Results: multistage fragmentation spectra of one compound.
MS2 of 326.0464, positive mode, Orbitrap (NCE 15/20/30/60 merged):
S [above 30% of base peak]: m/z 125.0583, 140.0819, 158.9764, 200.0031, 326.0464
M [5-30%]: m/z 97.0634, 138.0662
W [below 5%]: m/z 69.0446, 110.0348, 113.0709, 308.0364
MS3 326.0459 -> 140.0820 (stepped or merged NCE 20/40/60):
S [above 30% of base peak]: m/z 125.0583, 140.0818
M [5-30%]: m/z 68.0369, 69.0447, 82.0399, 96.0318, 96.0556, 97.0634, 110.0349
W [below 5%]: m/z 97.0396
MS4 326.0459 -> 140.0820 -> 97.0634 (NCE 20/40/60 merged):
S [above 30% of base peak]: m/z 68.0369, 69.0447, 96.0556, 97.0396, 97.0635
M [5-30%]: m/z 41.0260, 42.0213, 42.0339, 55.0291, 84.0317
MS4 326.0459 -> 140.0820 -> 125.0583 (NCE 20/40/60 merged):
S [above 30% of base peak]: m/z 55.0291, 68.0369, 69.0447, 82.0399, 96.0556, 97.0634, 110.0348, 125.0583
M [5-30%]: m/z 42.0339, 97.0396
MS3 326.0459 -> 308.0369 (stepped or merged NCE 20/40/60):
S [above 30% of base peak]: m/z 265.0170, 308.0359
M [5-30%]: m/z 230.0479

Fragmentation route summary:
C14H14Cl2N3O2+ -(C8H4Cl2O)-> C6H10N3O+ -(C2H3O)-> C4H7N3+
C14H14Cl2N3O2+ -(C8H4Cl2O)-> C6H10N3O+ -(CH3)-> C5H7N3O+
C14H14Cl2N3O2+ -(H2O)-> C14H12Cl2N3O+
Adduct	[M+H]+
Formula	C14H13Cl2N3O2
Smiles	COc1cnc(N(C)C(=O)Cc2c(Cl)cccc2Cl)nc1
